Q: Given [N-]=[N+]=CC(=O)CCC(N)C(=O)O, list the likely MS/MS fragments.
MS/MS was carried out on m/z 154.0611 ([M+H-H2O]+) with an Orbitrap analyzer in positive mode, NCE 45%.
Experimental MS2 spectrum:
pico m/z 43.054, int. 7 [C3H7+]
pico m/z 53.038, int. 100 [C4H5+]
pico m/z 54.034, int. 92 [C3H4N+]
pico m/z 55.018, int. 35 [C3H3O+]
pico m/z 55.054, int. 10
pico m/z 67.041, int. 9 [C4H5N+]
pico m/z 70.028, int. 18 [C3H4NO+]
pico m/z 70.065, int. 30 [C4H8N+]
pico m/z 80.049, int. 68 [C5H6N+]
pico m/z 126.066, int. 81 [C5H8N3O+]
pico m/z 154.061, int. 100 [C6H8N3O2+]
